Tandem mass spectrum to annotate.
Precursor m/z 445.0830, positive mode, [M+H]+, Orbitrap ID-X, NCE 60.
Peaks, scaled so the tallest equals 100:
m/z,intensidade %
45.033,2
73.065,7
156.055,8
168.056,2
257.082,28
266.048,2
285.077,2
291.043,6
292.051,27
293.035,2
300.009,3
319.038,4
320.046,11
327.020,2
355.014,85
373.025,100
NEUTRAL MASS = 444.0756
PRECURSOR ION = C21H19Cl2N4O3+
FRAGMENTS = 373.025 C17H11Cl2N4O2+; 355.014 C17H9Cl2N4O+; 319.038 C17H8ClN4O+; 291.043 C16H8ClN4+; 73.065 C4H9O+
FORMULA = C21H18Cl2N4O3
RDBE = 14
GROUPS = ester, methoxy, aniline nitrogen, benzene ring, aryl chloride
NAME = 2-methoxy-1-methylethyl 2-amino-1-(3,5-dichlorophenyl)-1H-pyrrolo[2,3-b]quinoxaline-3-carboxylate
SMILES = O(C(=O)c1c(N)n(-c2cc(Cl)cc(Cl)c2)c2nc3ccccc3nc12)C(C)COC
